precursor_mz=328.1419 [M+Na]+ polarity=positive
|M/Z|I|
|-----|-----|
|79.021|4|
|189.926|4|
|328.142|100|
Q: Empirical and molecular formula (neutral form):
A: C19H19N3O
Q: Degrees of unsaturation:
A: 12
Q: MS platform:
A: Orbitrap ID-X
Q: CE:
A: NCE 20/30/60 merged
